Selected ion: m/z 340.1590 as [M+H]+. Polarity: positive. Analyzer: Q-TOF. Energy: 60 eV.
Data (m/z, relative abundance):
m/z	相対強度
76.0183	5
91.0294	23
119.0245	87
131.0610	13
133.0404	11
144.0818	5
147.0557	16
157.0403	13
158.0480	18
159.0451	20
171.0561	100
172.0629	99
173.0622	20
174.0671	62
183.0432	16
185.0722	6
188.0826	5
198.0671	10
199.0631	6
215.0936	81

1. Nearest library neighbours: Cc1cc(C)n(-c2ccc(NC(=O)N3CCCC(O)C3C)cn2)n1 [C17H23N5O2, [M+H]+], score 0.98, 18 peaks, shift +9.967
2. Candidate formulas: C18H21N5S (-0.1 ppm), C15H19F2N5O2 (+3.1 ppm), C10H20ClF2N9 (+5.6 ppm), C10H17F4N9 (-7.6 ppm); 39 CHNOPSFCl formulas within 10 ppm
3. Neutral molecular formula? C15H19F2N5O2
4. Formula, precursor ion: C15H20F2N5O2+
5. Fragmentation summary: 131.0610 C5H8FN2O+, 119.0245 C6H3N2O+, 91.0294 C5H3N2+, 76.0183 C5H2N+
6. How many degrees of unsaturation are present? 8
7. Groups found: alcohol, urea, pyridine, pyrazole
8. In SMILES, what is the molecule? n1cc(NC(=O)N(CCO)CC(F)F)ccc1-n1nc(C)cc1C
